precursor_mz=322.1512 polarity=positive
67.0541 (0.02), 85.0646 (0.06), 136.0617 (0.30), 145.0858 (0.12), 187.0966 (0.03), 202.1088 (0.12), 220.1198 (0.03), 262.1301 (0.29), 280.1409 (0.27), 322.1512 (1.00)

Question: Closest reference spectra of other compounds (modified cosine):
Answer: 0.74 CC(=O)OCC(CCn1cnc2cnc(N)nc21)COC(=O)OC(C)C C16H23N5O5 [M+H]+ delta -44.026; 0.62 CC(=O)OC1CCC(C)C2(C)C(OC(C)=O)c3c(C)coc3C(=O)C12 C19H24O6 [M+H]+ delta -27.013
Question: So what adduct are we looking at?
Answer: [M+H]+
Question: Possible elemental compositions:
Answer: C14H19N5O4 (+0.7 ppm), C9H22F3N5O2S (-2.2 ppm), C11H20FN5O5 (-2.9 ppm), C7H16F5N9 (-3.0 ppm), C9H20ClN9O2 (+3.3 ppm); 17 CHNOPSFCl formulas within 5 ppm
Question: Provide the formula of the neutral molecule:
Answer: C14H19N5O4
Question: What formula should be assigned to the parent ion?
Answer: C14H20N5O4+
Question: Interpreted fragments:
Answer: 280.1409 C12H18N5O3+; 262.1301 C12H16N5O2+; 136.0617 C5H6N5+
Question: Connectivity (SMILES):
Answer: CC(=O)OCC(CCn1cnc2cnc(N)nc21)COC(C)=O
Question: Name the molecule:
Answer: famciclovir
Question: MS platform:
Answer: Orbitrap ID-X
Question: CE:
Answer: 20% (normalized)
